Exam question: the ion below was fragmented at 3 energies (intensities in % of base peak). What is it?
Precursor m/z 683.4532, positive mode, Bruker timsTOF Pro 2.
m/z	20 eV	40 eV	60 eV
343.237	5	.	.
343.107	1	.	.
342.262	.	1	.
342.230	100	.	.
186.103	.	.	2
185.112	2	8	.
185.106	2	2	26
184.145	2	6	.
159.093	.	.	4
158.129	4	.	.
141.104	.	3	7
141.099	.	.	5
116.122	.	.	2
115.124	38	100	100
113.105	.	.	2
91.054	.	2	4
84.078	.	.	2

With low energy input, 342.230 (C19H28N5O+) is the prominent product ion; with high energy input, 115.124 (C6H15N2+) is.
- Which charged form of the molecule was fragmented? [2M+H]+
- Interpreted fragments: 342.230 C19H28N5O+, 115.124 C6H15N2+
- Which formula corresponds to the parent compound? C19H27N5O
- Title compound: N-[1-(1-benzyl-1H-pyrazol-4-yl)ethyl]-4-ethylpiperazine-1-carboxamide
- Which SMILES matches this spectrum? CCN1CCN(C(=O)NC(C)c2cnn(Cc3ccccc3)c2)CC1
